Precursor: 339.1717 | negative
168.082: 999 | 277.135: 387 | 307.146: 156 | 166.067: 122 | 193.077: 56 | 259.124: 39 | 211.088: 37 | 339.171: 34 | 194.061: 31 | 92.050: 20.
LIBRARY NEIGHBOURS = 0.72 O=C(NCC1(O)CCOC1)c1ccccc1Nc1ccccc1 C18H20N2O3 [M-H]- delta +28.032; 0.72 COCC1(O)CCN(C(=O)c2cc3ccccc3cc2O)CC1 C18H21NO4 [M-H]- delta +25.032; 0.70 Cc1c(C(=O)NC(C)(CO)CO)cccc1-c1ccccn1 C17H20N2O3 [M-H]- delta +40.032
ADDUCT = [M-H]-
NEUTRAL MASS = 340.1787
FORMULA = C20H24N2O3
PRECURSOR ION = C20H23N2O3-
RDBE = 10
SMILES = COC1(CNC(=O)c2ccccc2Nc2ccccc2)CCOCC1
NAME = N-[(4-methoxyoxan-4-yl)methyl]-2-(phenylamino)benzamide
INSTRUMENT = Bruker timsTOF Pro 2
COLLISION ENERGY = 40 eV
CCS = 183.6
